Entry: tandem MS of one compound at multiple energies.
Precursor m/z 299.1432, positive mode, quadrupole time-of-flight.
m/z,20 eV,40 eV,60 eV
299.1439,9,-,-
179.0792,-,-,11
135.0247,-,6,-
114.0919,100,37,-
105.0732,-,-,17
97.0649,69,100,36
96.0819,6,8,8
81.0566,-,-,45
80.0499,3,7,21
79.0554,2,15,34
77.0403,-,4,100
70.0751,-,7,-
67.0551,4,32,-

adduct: [M+H]+
formula: C14H22N2O3S
smiles: CCc1ccccc1S(=O)(=O)NC1(CN)CCOCC1
